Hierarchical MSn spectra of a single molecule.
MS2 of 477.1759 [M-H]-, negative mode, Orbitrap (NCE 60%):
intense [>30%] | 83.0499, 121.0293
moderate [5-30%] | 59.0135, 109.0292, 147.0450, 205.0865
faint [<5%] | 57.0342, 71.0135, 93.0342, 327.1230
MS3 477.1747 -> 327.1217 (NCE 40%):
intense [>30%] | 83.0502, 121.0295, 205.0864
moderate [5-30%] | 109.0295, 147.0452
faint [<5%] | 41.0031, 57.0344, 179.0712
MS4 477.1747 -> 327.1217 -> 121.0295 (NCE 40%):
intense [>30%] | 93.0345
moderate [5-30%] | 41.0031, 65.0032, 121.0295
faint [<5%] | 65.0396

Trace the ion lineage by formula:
C24H29O10- -(C5H10O5)-> C19H19O5- -(C12H14O3)-> C7H5O2-
Formula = C24H30O10
Np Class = Shikimates and Phenylpropanoids / Diarylheptanoids
Smiles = O=C(CCc1ccc(O)c(O)c1)CC(CCc1ccc(O)c(O)c1)OC1OCC(O)C(O)C1O
Name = Oregonin
